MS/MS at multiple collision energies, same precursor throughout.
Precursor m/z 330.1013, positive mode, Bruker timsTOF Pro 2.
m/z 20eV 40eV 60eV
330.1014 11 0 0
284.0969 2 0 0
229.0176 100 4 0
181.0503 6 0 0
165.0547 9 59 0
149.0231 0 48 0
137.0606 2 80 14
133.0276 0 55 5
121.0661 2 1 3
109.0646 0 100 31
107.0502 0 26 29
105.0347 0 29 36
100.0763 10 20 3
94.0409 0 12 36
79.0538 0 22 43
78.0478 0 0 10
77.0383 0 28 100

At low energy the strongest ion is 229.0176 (C9H9O5S+), but at high energy 77.0383 (C6H5+) outgrows it.
adduct: [M+H]+
fragments: 229.0176 C9H9O5S+, 165.0547 C9H9O3+, 149.0231 C8H5O3+, 137.0606 C8H9O2+, 133.0276 C8H5O2+, 109.0646 C7H9O+, 107.0502 C7H7O+, 105.0347 C7H5O+
formula: C14H19NO6S
smiles: COc1ccc(S(=O)(=O)N2CCOCC2C)cc1CC(=O)O
